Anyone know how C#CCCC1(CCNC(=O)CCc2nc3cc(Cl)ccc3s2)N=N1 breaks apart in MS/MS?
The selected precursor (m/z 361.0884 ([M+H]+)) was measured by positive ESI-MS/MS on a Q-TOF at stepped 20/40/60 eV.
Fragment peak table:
108.0031|75 142.9723|161 181.9834|434 [C8H5ClNS+] 195.9991|497 [C9H7ClNS+] 223.9941|999 [C10H7ClNOS+].
Ion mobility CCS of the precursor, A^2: 185.1
